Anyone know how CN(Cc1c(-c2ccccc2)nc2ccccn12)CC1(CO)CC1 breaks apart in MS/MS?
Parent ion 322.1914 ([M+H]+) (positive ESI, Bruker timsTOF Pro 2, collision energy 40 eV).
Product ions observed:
207.0923	7
195.0924	100
128.1079	8
CCS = 177.7
